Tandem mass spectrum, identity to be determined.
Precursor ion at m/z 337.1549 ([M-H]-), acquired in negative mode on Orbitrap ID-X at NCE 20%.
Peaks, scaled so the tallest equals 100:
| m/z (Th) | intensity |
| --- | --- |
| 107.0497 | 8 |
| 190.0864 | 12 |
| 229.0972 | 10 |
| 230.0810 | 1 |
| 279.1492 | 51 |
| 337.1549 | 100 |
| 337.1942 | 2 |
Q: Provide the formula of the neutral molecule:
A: C20H22N2O3
Q: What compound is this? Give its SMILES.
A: Cc1ccc(NC(=O)COc2ccccc2C)cc1NC(=O)C1CC1
